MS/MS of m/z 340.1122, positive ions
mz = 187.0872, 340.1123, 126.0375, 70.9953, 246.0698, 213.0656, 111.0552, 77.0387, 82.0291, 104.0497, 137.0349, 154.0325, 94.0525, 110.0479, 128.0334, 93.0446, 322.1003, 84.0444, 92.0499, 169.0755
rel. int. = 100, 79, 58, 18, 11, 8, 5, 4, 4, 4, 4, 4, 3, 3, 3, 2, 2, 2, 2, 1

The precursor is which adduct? [M+H]+. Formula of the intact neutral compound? C18H17N3O2S. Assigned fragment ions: 246.0698 C12H12N3OS+, 187.0872 C11H11N2O+, 126.0375 C6H8NS+. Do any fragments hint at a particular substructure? 77.0387 = phenyl. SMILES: CCc1nc(CC(=O)Nc2cnccc2Oc2ccccc2)cs1. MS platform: Bruker timsTOF Pro 2. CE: 20/40/60 eV combined. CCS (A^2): 179.8.
